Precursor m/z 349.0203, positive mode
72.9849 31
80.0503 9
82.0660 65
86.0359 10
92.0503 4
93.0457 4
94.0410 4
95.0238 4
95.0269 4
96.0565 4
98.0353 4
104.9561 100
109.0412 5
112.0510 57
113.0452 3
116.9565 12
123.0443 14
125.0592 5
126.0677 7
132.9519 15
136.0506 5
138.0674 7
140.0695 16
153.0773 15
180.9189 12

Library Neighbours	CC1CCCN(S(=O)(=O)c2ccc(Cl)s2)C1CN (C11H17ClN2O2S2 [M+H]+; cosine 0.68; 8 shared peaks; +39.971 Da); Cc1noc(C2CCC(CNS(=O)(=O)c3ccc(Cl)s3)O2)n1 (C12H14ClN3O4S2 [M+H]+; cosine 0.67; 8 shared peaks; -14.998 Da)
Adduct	[M+H]+
Neutral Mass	348.0118
Candidate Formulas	C11H13ClF3O5P (-3.2 ppm), C18H14Cl2OS (-3.5 ppm), C11H13ClN4O3S2 (+3.6 ppm), C15H15Cl2FO2S (-6.8 ppm); 146 CHNOPSFCl formulas within 10 ppm
Formula	C11H13ClN4O3S2
Fragments	180.9189 C4H2ClO2S2+, 153.0773 C6H9N4O+, 116.9565 C4H2ClS+, 112.0510 C4H6N3O+, 82.0660 C5H8N+
Groups	sulfonamide, piperidine, thiophene, aryl chloride
Smiles	O=c1nc(C2CCN(S(=O)(=O)c3ccc(Cl)s3)CC2)[nH][nH]1
Instrument	Bruker timsTOF Pro 2
Collision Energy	60 eV
Ccs	174.5
